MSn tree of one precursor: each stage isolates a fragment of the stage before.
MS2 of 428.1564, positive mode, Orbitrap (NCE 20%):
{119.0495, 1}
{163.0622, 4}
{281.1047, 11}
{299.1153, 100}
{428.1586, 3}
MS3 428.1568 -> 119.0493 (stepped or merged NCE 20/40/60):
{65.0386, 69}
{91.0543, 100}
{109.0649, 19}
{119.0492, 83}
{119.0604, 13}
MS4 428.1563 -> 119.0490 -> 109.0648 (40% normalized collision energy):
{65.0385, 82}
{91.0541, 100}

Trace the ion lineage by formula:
C20H22N5O6+ -(C12H15N5O5)-> C8H7O+
Question: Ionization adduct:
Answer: [M+H]+
Question: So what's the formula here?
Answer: C20H21N5O6
Question: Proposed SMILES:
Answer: Nc1nc(=O)c2c(CCc3ccc(C(=O)NC(CCC(=O)O)C(=O)O)cc3)c[nH]c2[nH]1
